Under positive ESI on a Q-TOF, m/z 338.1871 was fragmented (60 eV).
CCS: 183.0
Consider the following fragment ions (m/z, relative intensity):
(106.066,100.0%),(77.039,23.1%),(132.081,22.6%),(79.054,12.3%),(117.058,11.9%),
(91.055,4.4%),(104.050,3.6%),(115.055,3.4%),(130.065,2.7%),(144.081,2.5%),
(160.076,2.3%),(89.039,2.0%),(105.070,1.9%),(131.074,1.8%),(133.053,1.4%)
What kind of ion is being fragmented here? [M+H]+
Neutral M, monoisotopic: 337.1790
Precursor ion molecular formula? C20H24N3O2+
Fragment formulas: 132.081 C9H10N+, 117.058 C8H7N+, 115.055 C9H7+, 106.066 C7H8N+, 104.050 C7H6N+, 91.055 C7H7+, 79.054 C6H7+, 77.039 C6H5+
Assignment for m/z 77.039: C6H5+
Single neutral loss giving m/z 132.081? C11H14N2O2
Key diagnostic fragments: 91.055 = benzyl/tropylium; 77.039 = phenyl
Suggest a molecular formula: C20H23N3O2
Anyone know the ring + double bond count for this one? 11
Does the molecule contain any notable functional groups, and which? amide; lactam; aniline nitrogen; benzene ring
Give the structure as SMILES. CN(C)C(=O)Cc1ccccc1NC1CCN(c2ccccc2)C1=O
Annotated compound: N,N-dimethyl-2-{2-[(2-oxo-1-phenylpyrrolidin-3-yl)amino]phenyl}acetamide
